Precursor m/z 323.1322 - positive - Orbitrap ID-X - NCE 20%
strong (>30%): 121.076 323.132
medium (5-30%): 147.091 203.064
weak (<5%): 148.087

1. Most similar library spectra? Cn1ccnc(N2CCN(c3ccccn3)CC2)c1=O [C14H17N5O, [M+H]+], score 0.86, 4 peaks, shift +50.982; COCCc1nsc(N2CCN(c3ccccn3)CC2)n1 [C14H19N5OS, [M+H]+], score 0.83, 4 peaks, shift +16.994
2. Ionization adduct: [M+H]+
3. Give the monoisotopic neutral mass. 322.1252
4. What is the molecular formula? C18H18N4S
5. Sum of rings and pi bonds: 12
6. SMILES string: c1ccc(-c2csc(N3CCN(c4ccccn4)CC3)n2)cc1
